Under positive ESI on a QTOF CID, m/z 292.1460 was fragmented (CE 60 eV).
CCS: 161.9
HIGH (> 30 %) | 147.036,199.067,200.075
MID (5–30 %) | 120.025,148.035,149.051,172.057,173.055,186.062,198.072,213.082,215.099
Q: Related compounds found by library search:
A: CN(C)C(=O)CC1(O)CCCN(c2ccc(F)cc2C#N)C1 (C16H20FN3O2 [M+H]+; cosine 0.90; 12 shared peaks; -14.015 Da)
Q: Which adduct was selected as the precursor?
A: [M+H]+
Q: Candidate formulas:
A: C15H18FN3O2 (+1.4 ppm), C12H19F2N3O3 (-2.5 ppm), C9H20F3N3O4 (-6.4 ppm); 18 CHNOPSFCl formulas within 10 ppm
Q: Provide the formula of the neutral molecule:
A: C15H18FN3O2
Q: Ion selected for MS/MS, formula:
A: C15H19FN3O2+
Q: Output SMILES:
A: CNC(=O)CC1(O)CCCN(c2ccc(F)cc2C#N)C1
